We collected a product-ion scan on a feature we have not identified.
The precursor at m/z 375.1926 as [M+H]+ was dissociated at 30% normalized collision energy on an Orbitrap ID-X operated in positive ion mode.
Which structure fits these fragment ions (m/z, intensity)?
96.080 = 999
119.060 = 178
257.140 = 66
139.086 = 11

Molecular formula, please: C21H22N6O
Give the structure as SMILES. CN1CCC(NC(=O)Nc2ccc(C#N)cc2)CC1c1nc2ccccc2[nH]1
Can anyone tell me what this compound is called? Glasdegib
